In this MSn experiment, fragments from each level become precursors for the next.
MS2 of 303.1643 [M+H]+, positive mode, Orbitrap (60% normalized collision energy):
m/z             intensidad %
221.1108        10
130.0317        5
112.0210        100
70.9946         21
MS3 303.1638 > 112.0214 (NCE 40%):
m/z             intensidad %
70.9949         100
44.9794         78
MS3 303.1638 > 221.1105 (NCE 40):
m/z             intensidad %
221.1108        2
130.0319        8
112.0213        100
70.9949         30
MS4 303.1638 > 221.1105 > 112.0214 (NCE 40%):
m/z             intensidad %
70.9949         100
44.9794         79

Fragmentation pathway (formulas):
C16H23N4S+ -(C11H17N3)-> C5H6NS+
C16H23N4S+ -(C4H6N2)-> C12H17N2S+ -(C7H11N)-> C5H6NS+
formula	C16H22N4S
smiles	Cc1cnn(C2CC3CCC(C2)N3Cc2csc(C)n2)c1
